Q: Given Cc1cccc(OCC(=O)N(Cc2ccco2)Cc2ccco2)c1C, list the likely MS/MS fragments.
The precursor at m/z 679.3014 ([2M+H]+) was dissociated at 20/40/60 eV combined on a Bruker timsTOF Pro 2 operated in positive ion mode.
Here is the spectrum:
>30%: 340.154. 5-30%: 272.129,204.103,161.061,81.034. <5%: 192.104,163.076,135.081.
Ion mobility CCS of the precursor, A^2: 253.2
